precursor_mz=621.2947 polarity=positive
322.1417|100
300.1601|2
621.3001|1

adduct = [2M+Na]+
neutral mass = 299.1521
formula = C18H21NO3
instrument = Bruker timsTOF Pro 2
collision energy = 20/40/60 eV combined
ccs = 256.9
